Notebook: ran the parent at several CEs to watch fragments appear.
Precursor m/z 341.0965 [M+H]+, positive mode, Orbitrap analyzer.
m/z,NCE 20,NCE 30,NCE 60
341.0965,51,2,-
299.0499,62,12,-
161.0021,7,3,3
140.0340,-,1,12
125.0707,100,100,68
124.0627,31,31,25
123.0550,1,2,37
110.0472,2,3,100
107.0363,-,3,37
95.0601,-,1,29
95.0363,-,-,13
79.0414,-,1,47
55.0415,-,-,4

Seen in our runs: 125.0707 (C6H9N2O+) tops the low-energy scan, 110.0472 (C5H6N2O+) tops the high-energy scan.
FRAGMENTS: 299.0499 C12H12FN2O4S+, 125.0707 C6H9N2O+, 124.0627 C6H8N2O+, 123.0550 C6H7N2O+, 110.0472 C5H6N2O+, 107.0363 C6H5NO+, 95.0601 C5H7N2+, 95.0363 C5H5NO+
FORMULA: C15H17FN2O4S
SMILES: COc1ncccc1NS(=O)(=O)c1cc(F)ccc1OC(C)C
